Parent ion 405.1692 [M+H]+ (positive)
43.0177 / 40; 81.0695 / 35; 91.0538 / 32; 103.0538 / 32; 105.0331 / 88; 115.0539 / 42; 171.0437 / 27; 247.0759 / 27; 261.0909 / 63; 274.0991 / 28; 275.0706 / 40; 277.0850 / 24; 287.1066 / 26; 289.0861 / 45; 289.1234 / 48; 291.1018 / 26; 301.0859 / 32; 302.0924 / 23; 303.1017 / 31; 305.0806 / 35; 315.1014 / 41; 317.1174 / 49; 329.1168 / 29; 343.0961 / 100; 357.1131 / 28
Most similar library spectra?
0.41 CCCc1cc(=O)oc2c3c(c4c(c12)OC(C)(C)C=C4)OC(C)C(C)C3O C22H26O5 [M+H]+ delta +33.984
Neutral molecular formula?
C25H24O5
Annotated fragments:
343.0961 C22H15O4+; 317.1174 C21H17O3+; 315.1014 C21H15O3+; 289.1234 C20H17O2+; 289.0861 C19H13O3+; 275.0706 C18H11O3+; 261.0909 C18H13O2+; 105.0331 C7H5O+
Single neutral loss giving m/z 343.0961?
C3H10O
Substructure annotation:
ketone, phenol, benzene ring
Compound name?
MAB5
Structure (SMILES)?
CCC(C)C(=O)c1c2c(c3oc(=O)cc(-c4ccccc4)c3c1O)C=CC(C)(C)O2
Reference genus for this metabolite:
Mammea
Which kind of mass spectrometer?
Orbitrap ID-X
Collision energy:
NCE 60
